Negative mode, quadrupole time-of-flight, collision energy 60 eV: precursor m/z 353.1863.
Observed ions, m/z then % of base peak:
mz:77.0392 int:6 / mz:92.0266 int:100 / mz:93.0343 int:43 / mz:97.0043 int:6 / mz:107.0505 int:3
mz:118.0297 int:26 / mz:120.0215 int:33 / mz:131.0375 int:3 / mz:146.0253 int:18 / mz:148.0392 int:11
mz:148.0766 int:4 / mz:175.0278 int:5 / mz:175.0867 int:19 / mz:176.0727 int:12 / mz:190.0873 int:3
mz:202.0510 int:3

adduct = [M-H]-
neutral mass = 354.1943
candidate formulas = C19H28F2N2S (-1.6 ppm), C16H35ClN2S2 (+1.6 ppm), C21H26N2O3 (-2.2 ppm); 44 CHNOPSFCl formulas within 10 ppm
formula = C21H26N2O3
fragments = 176.0727 C10H10NO2-, 175.0867 C10H11N2O-, 148.0392 C8H6NO2-, 120.0215 C7H4O2-, 118.0297 C7H4NO-, 93.0343 C6H5O-, 92.0266 C6H4O-, 77.0392 C6H5-
smiles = c1cc(C(=O)NC(C(=O)NC(C)c2ccccc2)C(C)C)ccc1OC
